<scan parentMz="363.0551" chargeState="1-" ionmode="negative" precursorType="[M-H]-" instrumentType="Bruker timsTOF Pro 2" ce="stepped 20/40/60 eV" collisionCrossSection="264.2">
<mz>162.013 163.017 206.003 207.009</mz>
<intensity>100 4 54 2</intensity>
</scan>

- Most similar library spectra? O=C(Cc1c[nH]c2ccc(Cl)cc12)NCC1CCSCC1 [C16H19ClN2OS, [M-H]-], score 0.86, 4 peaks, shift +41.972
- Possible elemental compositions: C18H12N4O3S (-1.7 ppm), C18H15ClF2N2S (+3.1 ppm), C14H8N10OS (+5.6 ppm), C12H10FN8O3P (+7.2 ppm), C25H13ClO (-8.6 ppm); 156 CHNOPSFCl formulas within 10 ppm
- Candidate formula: C18H12N4O3S
- Which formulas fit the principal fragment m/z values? 206.003 C8H4N3O2S-; 162.013 C7H4N3S-
- Compound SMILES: O=C(OCc1cc2ccccc2[nH]c1=O)c1csc(-c2cnccn2)n1
